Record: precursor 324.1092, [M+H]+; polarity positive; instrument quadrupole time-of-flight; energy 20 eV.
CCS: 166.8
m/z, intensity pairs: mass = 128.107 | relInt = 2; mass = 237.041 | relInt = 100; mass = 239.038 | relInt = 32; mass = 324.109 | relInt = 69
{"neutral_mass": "323.1012", "precursor_ion": "C13H18ClF3N3O+", "fragments": "237.041 C9H9ClF3N2+", "neutral_losses": "C4H9NO (morpholine) to 237.041", "formula": "C13H17ClF3N3O", "rdbe": "5", "groups": "tertiary amine; pyridine; morpholine; trifluoromethyl; aryl chloride", "smiles": "FC(F)(F)c1cnc(NCCCN2CCOCC2)c(Cl)c1", "name": "3-chloro-N-[3-(morpholin-4-yl)propyl]-5-(trifluoromethyl)pyridin-2-amine"}
